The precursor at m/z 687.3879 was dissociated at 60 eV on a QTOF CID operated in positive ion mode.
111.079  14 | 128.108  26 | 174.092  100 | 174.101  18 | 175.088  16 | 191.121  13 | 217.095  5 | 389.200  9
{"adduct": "[2M+H]+", "formula": "C19H25N3O3", "precursor_ion": "C38H51N6O6+", "fragments": "175.088 C10H11N2O+; 174.101 C10H12N3+; 174.092 C11H12NO+; 128.108 C7H14NO+; 111.079 C7H11O+", "groups": "methoxy, urea, benzene ring, indole", "smiles": "COc1cccc2[nH]cc(CCNC(=O)NC3CC4OCCCC34)c12"}
